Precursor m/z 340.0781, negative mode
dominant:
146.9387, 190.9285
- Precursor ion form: [M+Cl]-
- Formulas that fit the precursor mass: C16H19NO3S (+0.4 ppm), C11H22F3NOS2 (-2.6 ppm), C16H17ClFN3 (-2.6 ppm), C11H19F4NO2S (+4.7 ppm); 19 CHNOPSFCl formulas within 5 ppm
- Molecular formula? C16H19NO3S
- MS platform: Orbitrap ID-X
- Collision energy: 20% (normalized)
